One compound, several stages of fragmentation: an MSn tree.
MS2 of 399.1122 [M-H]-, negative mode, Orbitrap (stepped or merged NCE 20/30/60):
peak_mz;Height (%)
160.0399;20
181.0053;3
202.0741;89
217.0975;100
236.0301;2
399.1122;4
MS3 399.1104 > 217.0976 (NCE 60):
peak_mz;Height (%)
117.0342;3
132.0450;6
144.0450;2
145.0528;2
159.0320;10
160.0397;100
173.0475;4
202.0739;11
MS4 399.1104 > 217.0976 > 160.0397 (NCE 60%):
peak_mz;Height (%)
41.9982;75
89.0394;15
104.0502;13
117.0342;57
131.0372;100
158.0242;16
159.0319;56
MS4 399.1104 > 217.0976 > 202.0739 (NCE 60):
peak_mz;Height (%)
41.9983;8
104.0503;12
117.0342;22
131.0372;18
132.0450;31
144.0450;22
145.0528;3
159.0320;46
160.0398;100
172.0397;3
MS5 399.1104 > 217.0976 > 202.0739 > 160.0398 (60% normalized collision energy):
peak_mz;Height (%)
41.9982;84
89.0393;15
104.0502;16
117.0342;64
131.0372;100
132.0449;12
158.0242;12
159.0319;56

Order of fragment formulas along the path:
C21H20ClN2O4- -(C9H7ClO2)-> C12H13N2O2- -(C3H7N)-> C9H6NO2-
C21H20ClN2O4- -(C9H7ClO2)-> C12H13N2O2- -(CH3)-> C11H10N2O2- -(C2H4N)-> C9H6NO2-
Q: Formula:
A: C21H21ClN2O4
Q: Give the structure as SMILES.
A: COc1ccc2c(c1)C1(CCN(C(=O)Cc3ccc(OC)c(Cl)c3)C1)C(=O)N2
Q: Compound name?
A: 1'-[2-(3-CHLORO-4-METHOXYPHENYL)ACETYL]-5-METHOXY-1,2-DIHYDROSPIRO[INDOLE-3,3'-PYRROLIDIN]-2-ONE
